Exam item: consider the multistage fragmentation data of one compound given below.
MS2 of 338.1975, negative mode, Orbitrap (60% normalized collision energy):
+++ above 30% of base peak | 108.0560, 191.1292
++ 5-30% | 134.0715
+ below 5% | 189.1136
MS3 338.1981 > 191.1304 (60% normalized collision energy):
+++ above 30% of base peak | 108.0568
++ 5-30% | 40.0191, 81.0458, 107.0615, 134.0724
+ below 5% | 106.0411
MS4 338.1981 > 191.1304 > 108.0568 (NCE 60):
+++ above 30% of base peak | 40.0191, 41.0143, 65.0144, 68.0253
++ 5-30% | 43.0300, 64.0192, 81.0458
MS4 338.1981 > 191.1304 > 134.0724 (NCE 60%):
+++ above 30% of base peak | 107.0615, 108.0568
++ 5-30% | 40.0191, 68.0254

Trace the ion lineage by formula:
C19H24N5O- -(C9H9NO)-> C10H15N4- -(C5H9N)-> C5H6N3-
C19H24N5O- -(C9H9NO)-> C10H15N4- -(C3H7N)-> C7H8N3-
ADDUCT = [M-H]-
FORMULA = C19H25N5O
SMILES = C1CC(Nc2cc(C)ncn2)CCN1C(=O)Nc1ccc(C)c(C)c1
